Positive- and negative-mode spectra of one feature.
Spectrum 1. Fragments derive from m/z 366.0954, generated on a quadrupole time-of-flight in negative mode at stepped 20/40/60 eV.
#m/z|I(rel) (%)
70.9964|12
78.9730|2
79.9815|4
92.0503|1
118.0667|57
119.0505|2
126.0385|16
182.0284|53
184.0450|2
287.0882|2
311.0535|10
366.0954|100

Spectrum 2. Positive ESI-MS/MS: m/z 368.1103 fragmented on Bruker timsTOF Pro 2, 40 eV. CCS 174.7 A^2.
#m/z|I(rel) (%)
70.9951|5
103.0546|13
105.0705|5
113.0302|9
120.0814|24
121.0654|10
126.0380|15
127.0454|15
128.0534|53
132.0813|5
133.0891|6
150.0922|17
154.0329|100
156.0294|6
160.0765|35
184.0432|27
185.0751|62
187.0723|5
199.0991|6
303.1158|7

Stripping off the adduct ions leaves 367.1027 from 366.0954 as [M-H]-; 367.1030 from 368.1103 as [M+H]+.
Which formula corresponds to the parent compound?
C16H21N3O3S2
Major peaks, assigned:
from the [M-H]- precursor, 182.0284 C8H8NO2S-; 126.0385 C6H8NS-; 79.9815 H2NO2S-
Q: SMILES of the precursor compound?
S(N)(=O)(=O)c1ccc(C(C)N(C)C(=O)c2sc(CC)nc2C)cc1
